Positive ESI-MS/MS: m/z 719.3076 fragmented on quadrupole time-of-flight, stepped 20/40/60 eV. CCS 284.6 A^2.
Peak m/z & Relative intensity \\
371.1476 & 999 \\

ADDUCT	[2M+Na]+
FORMULA	C20H20N4O2
FRAGMENTS	371.1476 C20H20N4NaO2+
